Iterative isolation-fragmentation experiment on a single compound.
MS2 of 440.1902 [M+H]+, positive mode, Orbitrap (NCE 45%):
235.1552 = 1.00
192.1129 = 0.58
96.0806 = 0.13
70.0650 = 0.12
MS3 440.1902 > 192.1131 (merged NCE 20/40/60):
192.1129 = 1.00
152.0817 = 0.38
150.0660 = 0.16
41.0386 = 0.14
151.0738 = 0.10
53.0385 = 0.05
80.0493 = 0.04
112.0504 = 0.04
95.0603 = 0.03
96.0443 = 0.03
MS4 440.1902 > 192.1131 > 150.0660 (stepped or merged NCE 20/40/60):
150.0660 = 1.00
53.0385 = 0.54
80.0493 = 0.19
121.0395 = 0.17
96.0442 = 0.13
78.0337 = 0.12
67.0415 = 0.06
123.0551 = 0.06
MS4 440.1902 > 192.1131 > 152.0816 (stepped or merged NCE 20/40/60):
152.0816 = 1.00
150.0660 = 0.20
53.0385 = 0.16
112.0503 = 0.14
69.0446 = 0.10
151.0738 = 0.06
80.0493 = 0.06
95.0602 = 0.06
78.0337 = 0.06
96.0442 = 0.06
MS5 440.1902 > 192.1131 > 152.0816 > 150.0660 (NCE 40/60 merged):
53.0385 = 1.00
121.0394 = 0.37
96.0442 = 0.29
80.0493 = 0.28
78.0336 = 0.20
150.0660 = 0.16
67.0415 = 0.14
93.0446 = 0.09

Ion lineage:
C20H25F3N5O3+ -(C10H11F3N2O2)-> C10H14N3O+ -(C3H6)-> C7H8N3O+
C20H25F3N5O3+ -(C10H11F3N2O2)-> C10H14N3O+ -(C3H4)-> C7H10N3O+ -(H2)-> C7H8N3O+
From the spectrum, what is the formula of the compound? C20H24F3N5O3. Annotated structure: Cn1nc(C2CCN(CC(=O)Nc3ccc(OC(F)(F)F)cc3)CC2)n(C2CC2)c1=O.
